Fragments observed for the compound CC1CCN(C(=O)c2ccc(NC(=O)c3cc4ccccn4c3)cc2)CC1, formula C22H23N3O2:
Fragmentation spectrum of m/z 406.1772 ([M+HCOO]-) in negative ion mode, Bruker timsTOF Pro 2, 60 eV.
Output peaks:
<pre>
89.0390 / 3 "C7H5-"
93.0355 / 5 "C6H5O-"
116.0499 / 100 "C8H6N-"
118.0320 / 5
124.0749 / 3 "C7H10NO-"
218.1156 / 2
234.0762 / 3
234.0820 / 8 "C15H10N2O-"
330.1621 / 3 "C21H20N3O-"
360.1788 / 3
</pre>
